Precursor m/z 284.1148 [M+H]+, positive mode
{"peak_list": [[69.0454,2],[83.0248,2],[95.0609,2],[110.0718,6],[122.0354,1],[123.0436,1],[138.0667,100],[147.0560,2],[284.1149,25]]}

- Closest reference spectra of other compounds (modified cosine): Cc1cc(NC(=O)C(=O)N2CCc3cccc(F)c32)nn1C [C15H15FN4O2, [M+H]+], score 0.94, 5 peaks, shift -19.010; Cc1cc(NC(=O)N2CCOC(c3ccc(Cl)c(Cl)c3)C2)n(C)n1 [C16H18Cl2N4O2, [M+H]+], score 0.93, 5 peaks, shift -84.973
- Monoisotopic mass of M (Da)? 283.1069
- From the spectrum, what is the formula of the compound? C14H13N5O2
- Main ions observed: 138.0667 C6H8N3O+; 110.0718 C5H8N3+
- Identify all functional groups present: amide; pyridine; pyrazole
- Inferred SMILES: Cc1cc(NC(=O)c2cc(-c3cccnc3)on2)n(C)n1
- Instrument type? Bruker timsTOF Pro 2
- Collision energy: stepped 20/40/60 eV
- Collision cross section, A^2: 171.9
